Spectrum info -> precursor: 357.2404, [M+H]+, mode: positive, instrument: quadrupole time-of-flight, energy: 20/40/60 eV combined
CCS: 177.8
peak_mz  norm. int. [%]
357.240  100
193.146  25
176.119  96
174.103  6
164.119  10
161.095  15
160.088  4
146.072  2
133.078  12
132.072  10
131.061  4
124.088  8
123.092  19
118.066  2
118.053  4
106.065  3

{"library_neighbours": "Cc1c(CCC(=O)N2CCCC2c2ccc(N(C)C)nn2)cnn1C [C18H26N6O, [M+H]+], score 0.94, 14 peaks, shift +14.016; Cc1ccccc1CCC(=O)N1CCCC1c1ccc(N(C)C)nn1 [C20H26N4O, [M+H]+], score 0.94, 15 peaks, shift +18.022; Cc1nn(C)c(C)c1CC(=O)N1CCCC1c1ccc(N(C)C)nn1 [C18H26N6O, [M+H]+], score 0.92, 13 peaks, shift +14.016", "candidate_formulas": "C19H28N6O (+1.9 ppm), C13H30F2N6O3 (-4.6 ppm), C21H37ClS (+7.5 ppm); 27 CHNOPSFCl formulas within 10 ppm", "formula": "C19H28N6O", "fragments": "193.146 C10H17N4+; 176.119 C10H14N3+; 164.119 C9H14N3+; 133.078 C8H9N2+; 123.092 C7H11N2+", "rdbe": "9", "smiles": "Cc1nn(C)c(C)c1CCC(=O)N1CCCC1c1ccc(N(C)C)nn1"}
